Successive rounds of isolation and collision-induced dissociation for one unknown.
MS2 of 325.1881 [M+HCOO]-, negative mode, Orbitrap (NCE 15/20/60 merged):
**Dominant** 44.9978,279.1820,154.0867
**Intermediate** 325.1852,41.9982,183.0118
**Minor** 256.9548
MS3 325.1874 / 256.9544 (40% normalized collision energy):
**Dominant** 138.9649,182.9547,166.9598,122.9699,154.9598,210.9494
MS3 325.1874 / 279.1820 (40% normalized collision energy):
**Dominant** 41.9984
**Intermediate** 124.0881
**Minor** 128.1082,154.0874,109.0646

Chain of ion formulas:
C15H25N4O4-, minus CH2O2 gives C14H23N4O2-
FORMULA	C14H24N4O2
SMILES	CCc1nn(C)cc1NC(=O)NCC1(O)CCCCC1
